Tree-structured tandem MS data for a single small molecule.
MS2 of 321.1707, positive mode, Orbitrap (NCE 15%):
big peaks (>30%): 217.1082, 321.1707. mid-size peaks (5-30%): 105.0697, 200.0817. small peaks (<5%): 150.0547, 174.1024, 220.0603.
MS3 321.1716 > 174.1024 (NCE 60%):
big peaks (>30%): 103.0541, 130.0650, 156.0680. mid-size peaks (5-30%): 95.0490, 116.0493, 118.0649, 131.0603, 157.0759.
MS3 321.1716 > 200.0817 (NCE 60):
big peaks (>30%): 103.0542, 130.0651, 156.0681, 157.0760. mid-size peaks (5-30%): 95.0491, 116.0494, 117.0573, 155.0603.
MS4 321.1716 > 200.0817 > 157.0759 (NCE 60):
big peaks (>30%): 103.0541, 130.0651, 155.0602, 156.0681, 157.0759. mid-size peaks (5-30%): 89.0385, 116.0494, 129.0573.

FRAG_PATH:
C19H21N4O+ -(C9H9NO)-> C10H12N3+
C19H21N4O+ -(C8H11N)-> C11H10N3O+ -(CHNO)-> C10H9N2+
How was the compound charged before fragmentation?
[M+H]+
Which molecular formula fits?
C19H20N4O
Structure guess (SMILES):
CC(NC(=O)NCc1ccccc1-n1ccnc1)c1ccccc1
